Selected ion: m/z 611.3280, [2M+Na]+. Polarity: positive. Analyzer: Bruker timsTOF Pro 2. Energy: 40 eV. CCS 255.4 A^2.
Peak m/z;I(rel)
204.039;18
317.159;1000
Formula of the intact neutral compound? C14H22N4O3. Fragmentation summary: 317.159 C14H22N4NaO3+. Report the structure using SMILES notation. COC(=O)c1cc(NC(=O)N2CCCCCCC2)nn1C.
